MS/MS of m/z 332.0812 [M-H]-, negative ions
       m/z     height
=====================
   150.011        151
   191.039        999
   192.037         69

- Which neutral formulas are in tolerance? C16H16ClN3O3 (+1.4 ppm), C14H12F5N3O (-4.7 ppm), C9H13ClFN9O2 (+6.0 ppm); 73 CHNOPSFCl formulas within 10 ppm
- Elemental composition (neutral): C16H16ClN3O3
- Structure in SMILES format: O=C(O)C1CCN(C(=O)c2cn(-c3ccc(Cl)cc3)nc2C)C1
- Name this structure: 1-[1-(4-chlorophenyl)-3-methyl-1H-pyrazole-4-carbonyl]pyrrolidine-3-carboxylic acid
- Instrument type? Bruker timsTOF Pro 2
- CE: 40 eV
- CCS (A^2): 187.9
